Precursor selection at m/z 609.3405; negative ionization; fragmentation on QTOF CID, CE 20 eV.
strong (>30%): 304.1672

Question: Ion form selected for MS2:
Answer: [2M-H]-
Question: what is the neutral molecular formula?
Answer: C16H23N3O3
